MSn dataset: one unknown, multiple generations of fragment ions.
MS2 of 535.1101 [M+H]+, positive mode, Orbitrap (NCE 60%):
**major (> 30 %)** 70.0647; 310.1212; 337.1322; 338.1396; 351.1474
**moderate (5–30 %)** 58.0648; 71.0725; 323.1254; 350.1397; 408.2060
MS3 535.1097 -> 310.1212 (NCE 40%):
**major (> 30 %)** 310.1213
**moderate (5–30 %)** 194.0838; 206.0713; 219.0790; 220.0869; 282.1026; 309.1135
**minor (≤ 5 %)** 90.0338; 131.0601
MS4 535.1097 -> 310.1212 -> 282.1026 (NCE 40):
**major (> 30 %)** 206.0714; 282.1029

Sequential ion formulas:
C25H24IN6+ -(C5H10IN2)-> C20H14N4+ -(CH2N)-> C19H12N3+
- Based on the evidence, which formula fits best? C25H23IN6
- SMILES: c12ccc(N3CCN(C)CC3)cc1[nH]c(-c1ccc3nc(-c4ccccc4I)[nH]c3c1)n2
- What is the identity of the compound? ortho-iodoHoechst 33258
